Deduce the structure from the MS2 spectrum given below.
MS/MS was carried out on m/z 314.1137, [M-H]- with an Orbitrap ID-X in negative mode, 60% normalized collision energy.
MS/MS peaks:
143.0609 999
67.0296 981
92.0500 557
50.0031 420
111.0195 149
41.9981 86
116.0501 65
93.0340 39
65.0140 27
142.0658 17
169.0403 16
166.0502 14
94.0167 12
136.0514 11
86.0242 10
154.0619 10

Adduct [M-H]- -> M = 314.1137 + 1.0073 = 315.1210 Da
Tolerance 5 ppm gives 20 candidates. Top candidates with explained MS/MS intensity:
C11H18ClN7O2 -0.2 ppm, 100%
C10H18N7O3P +0.3 ppm, 100%
C9H14FN9O3 +1.9 ppm, 100%
C16H17N3O4 -2.9 ppm, 100%
Rather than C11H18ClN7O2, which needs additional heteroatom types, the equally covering C16H17N3O4 is selected (-2.9 ppm, RDBE 10).
Annotated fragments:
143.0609 C9H7N2-, loss of C7H9NO4
93.0340 C6H5O-, loss of C10H11N3O3
67.0296 C3H3N2-, loss of C13H13NO4
50.0031 C3N-, loss of C13H16N2O4
41.9981 CNO-, loss of C15H16N2O3; cyanate
Answer: C16H17N3O4, O=C(O)CC1CN(C(=O)c2cncn2-c2ccccc2)CCO1
